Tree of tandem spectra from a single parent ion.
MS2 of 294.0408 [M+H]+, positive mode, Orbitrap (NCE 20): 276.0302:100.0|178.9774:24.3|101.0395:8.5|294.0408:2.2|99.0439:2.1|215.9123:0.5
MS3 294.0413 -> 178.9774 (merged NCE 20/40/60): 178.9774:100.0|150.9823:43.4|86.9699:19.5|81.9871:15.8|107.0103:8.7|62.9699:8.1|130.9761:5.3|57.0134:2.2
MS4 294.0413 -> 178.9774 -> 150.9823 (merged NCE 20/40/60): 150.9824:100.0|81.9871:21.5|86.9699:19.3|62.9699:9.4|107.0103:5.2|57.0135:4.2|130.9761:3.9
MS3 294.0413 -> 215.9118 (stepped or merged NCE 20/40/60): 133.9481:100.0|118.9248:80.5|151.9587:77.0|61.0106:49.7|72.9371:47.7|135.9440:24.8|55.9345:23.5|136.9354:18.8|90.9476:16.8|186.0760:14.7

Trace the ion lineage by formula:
C11H11F3NO3S+ -(C5H9NO2)-> C6H2F3OS+ -(CO)-> C5H2F3S+
{"formula": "C11H10F3NO3S", "smiles": "O=C(NCC1(C(=O)O)CC1)c1cscc1C(F)(F)F"}
